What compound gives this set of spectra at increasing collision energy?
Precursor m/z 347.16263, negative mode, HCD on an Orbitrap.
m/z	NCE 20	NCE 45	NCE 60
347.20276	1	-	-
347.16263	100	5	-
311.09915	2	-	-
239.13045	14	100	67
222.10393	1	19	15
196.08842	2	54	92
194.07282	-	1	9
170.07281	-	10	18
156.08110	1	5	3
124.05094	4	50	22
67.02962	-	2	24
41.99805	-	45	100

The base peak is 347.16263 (C16H20FN6O2-) when the collision energy is low and 41.99805 (CNO-) when it is high.
Which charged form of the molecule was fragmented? [M-H]-
Key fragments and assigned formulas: 124.05094 C5H6N3O-; 67.02962 C3H3N2-; 41.99805 CNO-
Which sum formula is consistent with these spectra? C16H21FN6O2
Top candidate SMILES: O=C(Cn1cccn1)N1CCN(c2nc(C(C)C)c(F)c(=O)[nH]2)CC1
